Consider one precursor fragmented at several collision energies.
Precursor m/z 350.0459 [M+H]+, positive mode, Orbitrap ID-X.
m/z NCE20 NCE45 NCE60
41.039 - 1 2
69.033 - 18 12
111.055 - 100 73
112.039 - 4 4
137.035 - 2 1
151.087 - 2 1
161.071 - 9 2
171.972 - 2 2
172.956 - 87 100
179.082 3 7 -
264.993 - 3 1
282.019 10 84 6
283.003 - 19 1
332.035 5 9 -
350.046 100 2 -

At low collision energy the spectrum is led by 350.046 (C16H14Cl2N3O2+); at high energy, 172.956 (C7H3Cl2O+) takes over.
What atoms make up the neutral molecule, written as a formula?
C16H13Cl2N3O2
SMILES:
c1cnc(NC(=O)C2CC2)cc1NC(=O)c1c(Cl)cccc1Cl
